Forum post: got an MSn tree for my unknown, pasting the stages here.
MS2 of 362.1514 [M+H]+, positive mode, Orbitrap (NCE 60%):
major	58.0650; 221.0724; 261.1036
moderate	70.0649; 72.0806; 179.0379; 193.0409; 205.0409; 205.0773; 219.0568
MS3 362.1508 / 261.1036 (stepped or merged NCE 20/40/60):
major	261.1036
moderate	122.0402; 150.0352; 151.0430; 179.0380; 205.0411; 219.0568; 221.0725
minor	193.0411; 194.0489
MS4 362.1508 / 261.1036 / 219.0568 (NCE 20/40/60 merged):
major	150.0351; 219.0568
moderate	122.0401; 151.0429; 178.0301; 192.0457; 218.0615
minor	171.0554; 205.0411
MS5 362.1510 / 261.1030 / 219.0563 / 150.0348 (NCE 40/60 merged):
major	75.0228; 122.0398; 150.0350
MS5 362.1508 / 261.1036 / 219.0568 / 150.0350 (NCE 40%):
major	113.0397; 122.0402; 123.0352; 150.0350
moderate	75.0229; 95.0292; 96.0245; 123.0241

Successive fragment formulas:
C18H21FN3O4+, minus C4H7NO2 gives C14H14FN2O2+, minus C3H6 gives C11H8FN2O2+
1. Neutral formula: C18H20FN3O4
2. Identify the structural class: Quinoline carboxylic acids
3. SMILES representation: N1(C)CCN(c2c(F)cc3c(=O)c(C(=O)O)cn4c3c2OCC4C)CC1
4. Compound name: Levofloxacin
5. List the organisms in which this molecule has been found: Streptomyces hygroscopicus
